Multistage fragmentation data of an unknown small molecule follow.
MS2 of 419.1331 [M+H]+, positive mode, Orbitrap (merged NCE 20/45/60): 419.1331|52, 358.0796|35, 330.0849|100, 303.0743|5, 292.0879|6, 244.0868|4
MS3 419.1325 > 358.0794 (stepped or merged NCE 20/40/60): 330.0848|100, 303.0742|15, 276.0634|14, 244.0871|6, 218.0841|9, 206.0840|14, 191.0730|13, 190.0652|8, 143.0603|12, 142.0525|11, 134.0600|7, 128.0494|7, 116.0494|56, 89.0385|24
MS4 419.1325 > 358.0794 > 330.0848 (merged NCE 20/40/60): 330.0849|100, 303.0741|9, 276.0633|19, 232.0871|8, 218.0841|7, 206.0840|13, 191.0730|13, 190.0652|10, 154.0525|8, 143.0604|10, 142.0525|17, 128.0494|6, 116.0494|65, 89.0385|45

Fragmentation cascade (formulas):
C20H18F3N4O3+ -(C2H7NO)-> C18H11F3N3O2+ -(CO)-> C17H11F3N3O+
{"formula": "C20H17F3N4O3", "class": "Pyrimidines and pyrimidine derivatives", "name": "GNF-5", "smiles": "FC(F)(F)Oc1ccc(Nc2cc(-c3cccc(C(=O)NCCO)c3)ncn2)cc1"}
